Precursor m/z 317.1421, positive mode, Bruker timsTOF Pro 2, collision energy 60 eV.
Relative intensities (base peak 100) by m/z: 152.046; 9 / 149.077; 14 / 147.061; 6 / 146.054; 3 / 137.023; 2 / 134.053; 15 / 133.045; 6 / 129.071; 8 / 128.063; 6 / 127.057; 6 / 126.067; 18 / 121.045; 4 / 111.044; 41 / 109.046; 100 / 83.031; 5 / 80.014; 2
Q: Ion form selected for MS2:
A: [M+H]+
Q: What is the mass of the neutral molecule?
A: 316.1336
Q: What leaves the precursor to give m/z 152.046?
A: C10H12FN
Q: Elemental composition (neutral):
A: C16H17FN4O2
Q: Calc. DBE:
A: 10
Q: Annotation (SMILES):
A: COc1ccc(NC(=O)N2CCCC2c2ccc(F)cc2)nn1
